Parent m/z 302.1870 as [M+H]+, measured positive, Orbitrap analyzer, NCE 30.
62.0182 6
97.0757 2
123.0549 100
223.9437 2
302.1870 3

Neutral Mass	301.1790
Formula	C17H23N3O2
Fragments	123.0549 C6H7N2O+
Smiles	COc1ccc(C(C)(C)C)cc1NC(=O)c1cnn(C)c1C
